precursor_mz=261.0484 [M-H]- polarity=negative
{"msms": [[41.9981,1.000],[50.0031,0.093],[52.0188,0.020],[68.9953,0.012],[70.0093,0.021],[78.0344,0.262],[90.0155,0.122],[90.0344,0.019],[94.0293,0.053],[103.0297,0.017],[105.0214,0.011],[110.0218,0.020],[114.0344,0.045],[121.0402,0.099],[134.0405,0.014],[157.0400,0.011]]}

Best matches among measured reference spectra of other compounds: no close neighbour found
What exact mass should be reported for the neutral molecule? 262.0565
Formulas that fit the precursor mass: C8H14N4O2S2 (-0.5 ppm), C14H12FO2P (-0.8 ppm), C8H6N8O3 (-2.3 ppm), C18H11Cl (+2.9 ppm), C10H9F3N2O3 (-3.2 ppm); 17 CHNOPSFCl formulas within 5 ppm
What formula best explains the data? C10H9F3N2O3
Assigned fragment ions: 90.0155 C3H2F2N-, 78.0344 C5H4N-, 41.9981 CNO-
Which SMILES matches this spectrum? n1c(C(=O)O)cccc1C(=O)NCCC(F)(F)F
Instrument: Orbitrap ID-X
CE: 60% (normalized)
